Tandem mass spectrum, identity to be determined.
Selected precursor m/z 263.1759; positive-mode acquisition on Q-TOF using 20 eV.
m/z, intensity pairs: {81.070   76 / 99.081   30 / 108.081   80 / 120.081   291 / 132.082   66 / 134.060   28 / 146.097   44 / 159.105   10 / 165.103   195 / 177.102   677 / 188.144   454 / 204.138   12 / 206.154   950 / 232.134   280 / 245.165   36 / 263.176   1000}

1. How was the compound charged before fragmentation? [M+H]+
2. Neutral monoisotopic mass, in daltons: 262.1681
3. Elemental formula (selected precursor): C15H23N2O2+
4. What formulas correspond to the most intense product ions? 232.134 C14H18NO2+, 206.154 C13H20NO+, 188.144 C13H18N+, 177.102 C10H13N2O+, 120.081 C8H10N+
5. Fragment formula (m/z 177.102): C10H13N2O+
6. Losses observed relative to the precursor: CH5N (methylamine) to 232.134
7. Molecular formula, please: C15H22N2O2
8. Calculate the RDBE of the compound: 6
9. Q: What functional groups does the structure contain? amide, aniline nitrogen, benzene ring
10. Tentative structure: CNC(=O)c1cccc(NCC2CCCOC2)c1C
